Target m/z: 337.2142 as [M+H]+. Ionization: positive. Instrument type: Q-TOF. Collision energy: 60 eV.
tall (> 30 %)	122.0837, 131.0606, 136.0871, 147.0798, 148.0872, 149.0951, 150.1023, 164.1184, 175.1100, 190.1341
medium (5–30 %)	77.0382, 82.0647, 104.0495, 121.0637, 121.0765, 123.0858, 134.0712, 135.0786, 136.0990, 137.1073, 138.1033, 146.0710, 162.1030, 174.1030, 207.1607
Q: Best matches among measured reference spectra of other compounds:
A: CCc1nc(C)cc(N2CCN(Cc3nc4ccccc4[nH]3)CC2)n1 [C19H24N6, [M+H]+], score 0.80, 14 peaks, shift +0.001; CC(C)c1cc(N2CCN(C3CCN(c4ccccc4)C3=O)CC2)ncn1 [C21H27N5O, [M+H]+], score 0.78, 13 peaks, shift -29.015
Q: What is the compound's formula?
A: C19H24N6
Q: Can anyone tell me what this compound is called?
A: 2-({4-[6-(propan-2-yl)pyrimidin-4-yl]piperazin-1-yl}methyl)-1H-1,3-benzodiazole
Q: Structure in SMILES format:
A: c12ccccc1nc(CN1CCN(c3cc(C(C)C)ncn3)CC1)[nH]2
